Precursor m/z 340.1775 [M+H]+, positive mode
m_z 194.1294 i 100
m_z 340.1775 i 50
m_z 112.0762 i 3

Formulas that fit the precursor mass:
C9H23FN9O2P (+1.7 ppm), C18H21N5O2 (+2.1 ppm), C13H22ClN9 (+4.6 ppm), C10H26ClN9S (-5.4 ppm); 33 CHNOPSFCl formulas within 10 ppm
Molecular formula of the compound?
C18H21N5O2
What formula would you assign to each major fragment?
194.1294 C10H16N3O+; 112.0762 C6H10NO+
In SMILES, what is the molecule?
c1ccc(-c2nnc(CN3CCOC(Cn4cc(C)cn4)C3)o2)cc1
Name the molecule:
2-[(4-methyl-1H-pyrazol-1-yl)methyl]-4-[(5-phenyl-1,3,4-oxadiazol-2-yl)methyl]morpholine
Instrument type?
Bruker timsTOF Pro 2
Which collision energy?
20 eV
CCS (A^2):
181.2
